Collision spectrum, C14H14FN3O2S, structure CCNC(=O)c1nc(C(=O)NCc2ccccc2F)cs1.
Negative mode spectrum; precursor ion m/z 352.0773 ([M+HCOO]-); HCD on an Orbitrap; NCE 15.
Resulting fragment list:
strong (>30%): 44.9977
medium (5-30%): 235.0336 306.0707
